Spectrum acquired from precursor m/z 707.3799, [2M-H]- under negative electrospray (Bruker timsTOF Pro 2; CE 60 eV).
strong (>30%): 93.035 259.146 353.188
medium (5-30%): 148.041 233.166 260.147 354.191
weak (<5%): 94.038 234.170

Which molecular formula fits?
C21H26N2O3
What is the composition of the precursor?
C42H51N4O6-
Substructures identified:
amide, phenol, benzene ring
2D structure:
CC(C)C(CNC(=O)CNC(=O)c1ccc(O)cc1)Cc1ccccc1
